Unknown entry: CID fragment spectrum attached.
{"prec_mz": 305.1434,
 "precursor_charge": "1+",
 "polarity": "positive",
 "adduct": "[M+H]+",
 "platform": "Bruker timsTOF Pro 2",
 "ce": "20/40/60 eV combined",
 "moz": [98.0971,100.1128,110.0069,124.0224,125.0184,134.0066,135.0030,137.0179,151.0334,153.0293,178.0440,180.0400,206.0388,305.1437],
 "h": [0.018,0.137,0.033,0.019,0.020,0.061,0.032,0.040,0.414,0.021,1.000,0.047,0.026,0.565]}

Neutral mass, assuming [M+H]+: 305.1434 - 1.0073 = 304.1361 Da.
32 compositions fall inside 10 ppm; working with C15H20N4OS (+1.1 ppm; RDBE 8).
Explaining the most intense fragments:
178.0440 C8H8N3S+, loss of C7H13NO
137.0179 C6H5N2S+, loss of C9H16N2O
135.0030 C6H3N2S+, loss of C9H18N2O
100.1128 C6H14N+, loss of C9H7N3OS
Interpreted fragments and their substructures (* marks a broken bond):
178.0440 *C(C)Nc1ncnc2ccsc12
137.0179 *c1ncnc2ccsc12
135.0030 *c1ncnc2ccsc12
100.1128 *N1CCCCC1C
The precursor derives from 1-(2-methylpiperidin-1-yl)-2-({thieno[3,2-d]pyrimidin-4-yl}amino)propan-1-one (C15H20N4OS), SMILES CC(Nc1ncnc2ccsc12)C(=O)N1CCCCC1C.
